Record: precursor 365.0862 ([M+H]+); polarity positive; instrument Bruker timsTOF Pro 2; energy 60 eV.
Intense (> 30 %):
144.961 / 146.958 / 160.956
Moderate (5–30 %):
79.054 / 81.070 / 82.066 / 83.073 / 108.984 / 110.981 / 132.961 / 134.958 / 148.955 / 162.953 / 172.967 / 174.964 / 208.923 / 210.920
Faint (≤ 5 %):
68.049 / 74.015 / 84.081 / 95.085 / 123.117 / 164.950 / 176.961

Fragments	144.961 C6H3Cl2+; 108.984 C6H2Cl+; 81.070 C6H9+
Diagnostic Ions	84.081 = tetrahydropyridinium (piperidine type)
Formula	C15H22Cl2N2O2S
Groups	secondary amine; sulfonamide; benzene ring; piperidine; aryl chloride
Smiles	CC1(C)CC(NS(=O)(=O)c2ccc(Cl)cc2Cl)CC(C)(C)N1
